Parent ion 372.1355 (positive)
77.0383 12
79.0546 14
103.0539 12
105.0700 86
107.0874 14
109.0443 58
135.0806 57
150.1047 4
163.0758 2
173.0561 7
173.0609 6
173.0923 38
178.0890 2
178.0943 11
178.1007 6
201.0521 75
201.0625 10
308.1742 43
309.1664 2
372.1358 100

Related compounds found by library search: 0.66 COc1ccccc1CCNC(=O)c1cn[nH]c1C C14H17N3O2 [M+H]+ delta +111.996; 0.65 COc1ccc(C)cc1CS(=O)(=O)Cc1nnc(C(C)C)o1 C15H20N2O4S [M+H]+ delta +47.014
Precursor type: [M+Na]+
Formula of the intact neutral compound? C17H23N3O3S
List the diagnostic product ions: 77.0383 = phenyl
What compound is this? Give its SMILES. COc1ccc(C)cc1CS(=O)(=O)Cc1nnc(C2CCC2)n1C
Instrument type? Bruker timsTOF Pro 2
Energy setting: 20/40/60 eV combined
Collision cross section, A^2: 190.0
